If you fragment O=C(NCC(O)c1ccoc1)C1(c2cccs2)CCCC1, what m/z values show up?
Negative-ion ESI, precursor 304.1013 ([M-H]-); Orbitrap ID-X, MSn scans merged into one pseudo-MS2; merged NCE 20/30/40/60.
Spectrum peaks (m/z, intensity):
- S >30%: 304.1000 [C16H18NO3S-], 152.0346 [C7H6NO3-], 124.0403 [C6H6NO2-], 84.0090 [C3H2NO2-], 41.9982 [CNO-]
- M 5-30%: 236.0744 [C12H14NO2S-], 123.0326, 96.0455 [C5H6NO-], 82.0298, 69.0345 [C4H5O-], 67.0189 [C4H3O-]
- W <5%: 108.0456 [C6H6NO-]
